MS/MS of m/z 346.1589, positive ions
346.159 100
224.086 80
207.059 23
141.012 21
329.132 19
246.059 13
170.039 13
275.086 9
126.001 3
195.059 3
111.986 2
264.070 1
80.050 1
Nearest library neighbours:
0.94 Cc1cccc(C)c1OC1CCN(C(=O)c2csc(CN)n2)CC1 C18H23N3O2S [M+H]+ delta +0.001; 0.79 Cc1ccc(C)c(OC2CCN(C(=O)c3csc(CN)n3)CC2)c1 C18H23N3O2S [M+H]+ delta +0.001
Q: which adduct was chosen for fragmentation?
[M+H]+
MONOISOTOPIC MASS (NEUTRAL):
345.1511
Formula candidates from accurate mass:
C18H23N3O2S (+1.5 ppm), C16H25FNO4P (+3.2 ppm), C12H26Cl2FN5O (+5.2 ppm); 58 CHNOPSFCl formulas within 10 ppm
Composition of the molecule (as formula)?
C18H23N3O2S
Which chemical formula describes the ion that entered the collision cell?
C18H24N3O2S+
Fragment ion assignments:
329.132 C18H21N2O2S+, 224.086 C10H14N3OS+, 207.059 C10H11N2OS+, 170.039 C6H8N3OS+, 141.012 C5H5N2OS+, 126.001 C5H4NOS+
Putative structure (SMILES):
O=C(c1csc(CN)n1)N1CCC(Oc2ccc(C)c(C)c2)CC1
Putative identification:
1-{4-[4-(3,4-dimethylphenoxy)piperidine-1-carbonyl]-1,3-thiazol-2-yl}methanamine
Instrument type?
Bruker timsTOF Pro 2
Collision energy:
20 eV
Collision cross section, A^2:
189.4
